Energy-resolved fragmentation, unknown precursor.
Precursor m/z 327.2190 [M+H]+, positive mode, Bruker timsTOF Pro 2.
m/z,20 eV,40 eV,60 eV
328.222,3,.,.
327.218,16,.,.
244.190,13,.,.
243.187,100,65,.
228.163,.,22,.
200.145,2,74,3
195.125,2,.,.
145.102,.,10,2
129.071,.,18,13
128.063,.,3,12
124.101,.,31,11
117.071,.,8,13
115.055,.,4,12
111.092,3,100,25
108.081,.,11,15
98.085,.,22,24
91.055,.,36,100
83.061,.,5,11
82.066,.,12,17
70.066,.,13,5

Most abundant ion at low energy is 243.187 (C16H23N2+); at high energy it is 91.055 (C7H7+).
Best-fit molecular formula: C19H26N4O. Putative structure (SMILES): C(CC1CC1c1ccccc1)N1CCN(C)C(c2nc(C)no2)C1.
